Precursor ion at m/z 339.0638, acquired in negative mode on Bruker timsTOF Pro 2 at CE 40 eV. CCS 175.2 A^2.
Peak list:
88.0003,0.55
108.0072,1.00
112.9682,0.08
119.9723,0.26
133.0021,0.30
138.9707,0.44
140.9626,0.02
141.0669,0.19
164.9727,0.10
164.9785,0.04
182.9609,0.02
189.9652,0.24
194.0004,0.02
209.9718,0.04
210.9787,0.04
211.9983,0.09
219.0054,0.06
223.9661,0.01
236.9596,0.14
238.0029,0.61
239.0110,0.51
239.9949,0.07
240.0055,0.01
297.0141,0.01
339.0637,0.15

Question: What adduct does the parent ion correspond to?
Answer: [M-H]-
Question: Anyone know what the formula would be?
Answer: C12H15F3N2O4S
Question: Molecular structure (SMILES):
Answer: CCOC(=O)c1nc(NC(=O)COC(C)C)sc1C(F)(F)F
Question: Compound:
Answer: ethyl 2-[2-(propan-2-yloxy)acetamido]-5-(trifluoromethyl)-1,3-thiazole-4-carboxylate
